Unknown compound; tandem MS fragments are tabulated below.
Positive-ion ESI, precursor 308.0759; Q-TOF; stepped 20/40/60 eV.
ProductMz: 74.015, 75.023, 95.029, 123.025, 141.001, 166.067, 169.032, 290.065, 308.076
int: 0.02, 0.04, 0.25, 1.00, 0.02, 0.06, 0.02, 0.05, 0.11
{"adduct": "[M+H]+", "formula": "C15H14FNO3S", "smiles": "O=C(NCCS(=O)(=O)c1ccccc1)c1ccccc1F"}
